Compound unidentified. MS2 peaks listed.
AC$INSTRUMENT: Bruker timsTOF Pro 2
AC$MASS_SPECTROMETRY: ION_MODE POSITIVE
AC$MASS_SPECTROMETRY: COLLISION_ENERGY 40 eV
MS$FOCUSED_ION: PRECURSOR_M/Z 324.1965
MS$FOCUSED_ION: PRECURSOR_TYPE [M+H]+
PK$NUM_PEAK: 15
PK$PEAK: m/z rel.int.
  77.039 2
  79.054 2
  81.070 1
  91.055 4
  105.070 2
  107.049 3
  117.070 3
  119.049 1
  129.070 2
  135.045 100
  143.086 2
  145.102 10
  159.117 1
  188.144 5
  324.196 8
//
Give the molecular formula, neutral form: C21H25NO2. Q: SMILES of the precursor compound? CC1(c2ccccc2)CCCN(Cc2cccc(C(=O)O)c2)CC1. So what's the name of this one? 3-[(4-methyl-4-phenylazepan-1-yl)methyl]benzoic acid.
